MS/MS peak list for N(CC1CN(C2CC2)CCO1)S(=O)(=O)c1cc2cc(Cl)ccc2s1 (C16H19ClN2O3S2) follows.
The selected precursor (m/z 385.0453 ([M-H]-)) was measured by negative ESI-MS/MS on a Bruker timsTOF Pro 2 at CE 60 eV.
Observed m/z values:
| m/z | rel. int. |
|---|---|
| 166.972 | 100 |
| 130.995 | 14 |
| 180.976 | 14 |
